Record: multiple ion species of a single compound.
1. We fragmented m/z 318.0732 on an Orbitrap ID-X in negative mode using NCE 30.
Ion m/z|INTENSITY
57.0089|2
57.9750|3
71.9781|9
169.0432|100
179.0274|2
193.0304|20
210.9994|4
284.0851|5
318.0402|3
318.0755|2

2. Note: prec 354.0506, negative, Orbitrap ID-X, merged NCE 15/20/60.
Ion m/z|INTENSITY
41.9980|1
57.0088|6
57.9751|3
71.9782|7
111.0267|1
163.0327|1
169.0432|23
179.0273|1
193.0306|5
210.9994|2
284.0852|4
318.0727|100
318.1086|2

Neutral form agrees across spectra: 319.0805 from 318.0732 as [M-H]-; 319.0812 from 354.0506 as [M+Cl]-.
1. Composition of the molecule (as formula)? C15H17N3OS2
2. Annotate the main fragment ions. from the [M-H]- precursor, 210.9994 C8H7N2OS2-, 169.0432 C7H9N2OS-, 71.9781 CN2S-, 57.9750 CNS-
3. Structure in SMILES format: CCc1cc(C(=O)NNC(=S)NCc2ccccc2)cs1
